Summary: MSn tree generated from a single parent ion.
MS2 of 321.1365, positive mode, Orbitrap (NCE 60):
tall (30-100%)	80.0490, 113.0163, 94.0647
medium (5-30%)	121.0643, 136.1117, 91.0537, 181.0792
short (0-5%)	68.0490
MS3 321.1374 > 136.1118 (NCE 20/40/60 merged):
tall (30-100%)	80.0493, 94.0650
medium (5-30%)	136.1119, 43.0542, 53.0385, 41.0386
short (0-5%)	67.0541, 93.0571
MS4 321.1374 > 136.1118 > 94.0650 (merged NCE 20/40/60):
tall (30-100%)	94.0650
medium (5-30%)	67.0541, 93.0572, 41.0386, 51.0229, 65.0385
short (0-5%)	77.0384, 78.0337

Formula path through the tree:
C15H21N4O2S+ -(C6H7N3O2S)-> C9H14N+ -(C3H6)-> C6H8N+
{"adduct": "[M+H]+", "formula": "C15H20N4O2S", "smiles": "CC(C)CC(C(=O)Nc1nc(CC(N)=O)cs1)n1cccc1"}
